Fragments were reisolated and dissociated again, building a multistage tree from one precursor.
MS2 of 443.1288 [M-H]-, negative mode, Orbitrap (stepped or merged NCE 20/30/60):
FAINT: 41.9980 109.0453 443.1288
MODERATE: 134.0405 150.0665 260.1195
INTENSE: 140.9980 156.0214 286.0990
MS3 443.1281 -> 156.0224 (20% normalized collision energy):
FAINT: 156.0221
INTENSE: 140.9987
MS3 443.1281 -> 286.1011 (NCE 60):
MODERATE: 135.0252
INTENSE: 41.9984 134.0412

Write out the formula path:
C22H21ClFN4O3- -(C15H14FN3O2)-> C7H7ClNO-
Question: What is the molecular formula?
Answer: C22H22ClFN4O3
Question: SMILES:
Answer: COc1ccc(Cl)cc1NC(=O)N1CCCC(c2nnc(Cc3ccc(F)cc3)o2)C1
